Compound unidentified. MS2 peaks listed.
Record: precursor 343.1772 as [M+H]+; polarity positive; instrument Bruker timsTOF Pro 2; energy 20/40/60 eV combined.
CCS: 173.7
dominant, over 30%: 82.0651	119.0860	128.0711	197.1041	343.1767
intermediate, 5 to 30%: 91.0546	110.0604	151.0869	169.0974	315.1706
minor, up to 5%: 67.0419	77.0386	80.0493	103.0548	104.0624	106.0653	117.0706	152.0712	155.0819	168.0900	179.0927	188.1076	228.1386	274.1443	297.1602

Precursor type [M+H]+; M(neutral) = 343.1772 - 1.0073 = 342.1699 Da.
For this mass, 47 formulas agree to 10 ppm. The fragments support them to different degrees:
C15H23FN4O4 -1.2 ppm, 100%
C18H22N4O3 +2.1 ppm, 100%
C12H23N8O2P +5.2 ppm, 100%
Parsimony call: C18H22N4O3 (+2.1 ppm, RDBE 10) beats C15H23FN4O4, which covers the fragments equally but needs more heteroatom kinds.
Consistent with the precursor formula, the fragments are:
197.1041 C8H13N4O2+, loss of C10H10O
128.0711 C6H10NO2+, loss of C12H13N3O
119.0860 C9H11+, loss of C9H12N4O3
110.0604 C6H8NO+, loss of C12H15N3O2
91.0546 C7H7+, loss of C11H16N4O3; benzyl/tropylium
82.0651 C5H8N+, loss of C13H15N3O3
80.0493 C5H6N+, loss of C13H17N3O3
Identified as CCc1cccc(CC(=O)NC2CC(C(=O)O)CC2n2ccnn2)c1 (molecular formula C18H22N4O3).
Be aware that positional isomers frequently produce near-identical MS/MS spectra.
